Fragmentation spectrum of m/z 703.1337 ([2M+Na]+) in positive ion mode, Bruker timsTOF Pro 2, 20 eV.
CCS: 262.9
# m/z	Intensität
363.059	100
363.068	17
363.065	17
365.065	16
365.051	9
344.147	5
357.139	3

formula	C17H13ClN4O2
precursor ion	C34H26Cl2N8NaO4+
